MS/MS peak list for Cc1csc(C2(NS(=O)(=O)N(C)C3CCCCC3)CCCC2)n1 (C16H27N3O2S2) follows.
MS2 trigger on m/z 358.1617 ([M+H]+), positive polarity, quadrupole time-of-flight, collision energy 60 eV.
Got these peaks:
M/Z,relative abundance [%]
168.0663,6
166.0694,100
164.0536,13
151.0453,10
150.0377,7
138.0379,17
137.0302,11
133.0891,3
132.0816,5
114.1287,4
112.0224,22
100.0223,67
94.0660,2
83.0859,5
73.0111,9
67.0546,8
